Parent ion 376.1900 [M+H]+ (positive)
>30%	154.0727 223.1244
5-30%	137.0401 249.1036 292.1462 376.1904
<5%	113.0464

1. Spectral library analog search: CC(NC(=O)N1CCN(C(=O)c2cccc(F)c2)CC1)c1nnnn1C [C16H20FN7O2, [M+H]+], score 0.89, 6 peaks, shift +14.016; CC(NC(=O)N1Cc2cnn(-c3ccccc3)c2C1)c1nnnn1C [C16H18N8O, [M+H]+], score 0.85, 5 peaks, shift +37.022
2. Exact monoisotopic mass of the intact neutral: 375.1819
3. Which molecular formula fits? C17H22FN7O2
4. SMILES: n1nc(C(C)NC(=O)N2CCN(C(=O)c3ccc(C)c(F)c3)CC2)n(C)n1
5. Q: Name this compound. 4-(3-fluoro-4-methylbenzoyl)-N-[1-(1-methyl-1H-1,2,3,4-tetrazol-5-yl)ethyl]piperazine-1-carboxamide
6. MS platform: Bruker timsTOF Pro 2
7. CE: 20 eV
8. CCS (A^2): 180.1
